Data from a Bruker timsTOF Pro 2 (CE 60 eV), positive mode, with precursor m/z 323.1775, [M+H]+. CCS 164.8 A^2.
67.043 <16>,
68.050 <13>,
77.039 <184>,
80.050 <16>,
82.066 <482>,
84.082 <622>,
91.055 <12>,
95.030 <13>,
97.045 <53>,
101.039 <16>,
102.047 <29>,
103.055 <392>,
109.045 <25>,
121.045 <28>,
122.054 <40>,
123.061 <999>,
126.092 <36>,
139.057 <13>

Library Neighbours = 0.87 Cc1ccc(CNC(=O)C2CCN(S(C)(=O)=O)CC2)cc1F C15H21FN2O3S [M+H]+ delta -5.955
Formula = C17H23FN2O3
Diagnostic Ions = 109.045 = fluorobenzyl
Smiles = COCc1cc(CNC(=O)C2(C)CCN(C(C)=O)C2)ccc1F
Name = 1-acetyl-N-{[4-fluoro-3-(methoxymethyl)phenyl]methyl}-3-methylpyrrolidine-3-carboxamide
